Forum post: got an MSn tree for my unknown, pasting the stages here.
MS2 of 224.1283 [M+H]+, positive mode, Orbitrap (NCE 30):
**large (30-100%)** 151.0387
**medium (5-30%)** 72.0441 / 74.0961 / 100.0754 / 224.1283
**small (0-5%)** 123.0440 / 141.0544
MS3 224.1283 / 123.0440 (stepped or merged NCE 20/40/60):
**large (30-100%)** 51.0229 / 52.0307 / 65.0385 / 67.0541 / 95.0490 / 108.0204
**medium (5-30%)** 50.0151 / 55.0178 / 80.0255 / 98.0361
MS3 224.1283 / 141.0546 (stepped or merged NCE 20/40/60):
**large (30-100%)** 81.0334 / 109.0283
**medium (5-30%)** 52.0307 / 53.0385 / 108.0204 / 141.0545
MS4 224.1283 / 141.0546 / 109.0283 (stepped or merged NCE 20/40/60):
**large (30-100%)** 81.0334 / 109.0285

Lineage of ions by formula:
C12H18NO3+, minus C5H11NO gives C7H7O2+
1. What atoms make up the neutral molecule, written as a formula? C12H17NO3
2. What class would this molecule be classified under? Phenols / Methoxyphenols
3. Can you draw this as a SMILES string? CCN(CC)C(=O)c1ccc(O)c(OC)c1
4. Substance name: Ethamivan
